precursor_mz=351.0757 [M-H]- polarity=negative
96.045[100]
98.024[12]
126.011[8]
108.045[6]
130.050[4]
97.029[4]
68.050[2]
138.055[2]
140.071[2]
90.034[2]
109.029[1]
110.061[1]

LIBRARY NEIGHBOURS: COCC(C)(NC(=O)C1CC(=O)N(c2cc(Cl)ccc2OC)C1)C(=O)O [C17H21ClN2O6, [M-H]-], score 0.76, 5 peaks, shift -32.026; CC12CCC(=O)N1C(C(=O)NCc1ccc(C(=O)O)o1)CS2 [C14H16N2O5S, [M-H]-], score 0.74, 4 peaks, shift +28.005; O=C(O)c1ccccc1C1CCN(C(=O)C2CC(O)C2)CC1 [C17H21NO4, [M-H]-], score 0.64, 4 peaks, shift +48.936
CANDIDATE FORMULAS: C16H17ClN2O5 (+1.1 ppm), C12H18F2N4O2S2 (-2.7 ppm), C14H13FN4O6 (+3.0 ppm), C13H24Cl2F2O2S (-3.5 ppm); 64 CHNOPSFCl formulas within 5 ppm
FORMULA: C16H17ClN2O5
SMILES: O=C(NC1(C(=O)O)CCOC1)C1CC(=O)N(c2ccccc2Cl)C1
INSTRUMENT: Orbitrap ID-X
COLLISION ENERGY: NCE 60
